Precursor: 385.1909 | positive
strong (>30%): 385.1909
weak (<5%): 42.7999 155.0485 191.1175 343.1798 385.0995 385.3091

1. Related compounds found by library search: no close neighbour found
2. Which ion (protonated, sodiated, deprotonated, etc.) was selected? [M+H]+
3. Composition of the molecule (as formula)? C25H24N2O2
4. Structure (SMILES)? CC(=O)N1CCCc2cc(NC(=O)Cc3ccc(-c4ccccc4)cc3)ccc21
5. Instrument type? Orbitrap ID-X
6. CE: NCE 20%
